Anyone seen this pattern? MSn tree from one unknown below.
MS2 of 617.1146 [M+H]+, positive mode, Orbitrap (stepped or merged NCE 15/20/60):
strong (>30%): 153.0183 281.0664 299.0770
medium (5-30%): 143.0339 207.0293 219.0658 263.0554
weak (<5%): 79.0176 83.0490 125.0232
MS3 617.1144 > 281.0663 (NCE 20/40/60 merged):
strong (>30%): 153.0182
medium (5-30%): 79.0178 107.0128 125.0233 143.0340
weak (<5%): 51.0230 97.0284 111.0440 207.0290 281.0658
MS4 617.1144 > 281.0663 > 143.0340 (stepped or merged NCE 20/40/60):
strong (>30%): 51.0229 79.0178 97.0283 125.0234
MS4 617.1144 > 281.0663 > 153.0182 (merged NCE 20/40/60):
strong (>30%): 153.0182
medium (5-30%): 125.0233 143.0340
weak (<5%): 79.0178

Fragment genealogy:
C28H25O16+ -(C15H12O9)-> C13H13O7+ -(C7H6O3)-> C6H7O4+
C28H25O16+ -(C15H12O9)-> C13H13O7+ -(C6H8O3)-> C7H5O4+
formula	C28H24O16
name	Gallomyricitrin
smiles	CC1OC(Oc2c(-c3cc(O)c(O)c(O)c3)oc3cc(O)cc(O)c3c2=O)C(OC(=O)c2cc(O)c(O)c(O)c2)C(O)C1O
reported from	Phedimus selskianus, Morella rubra
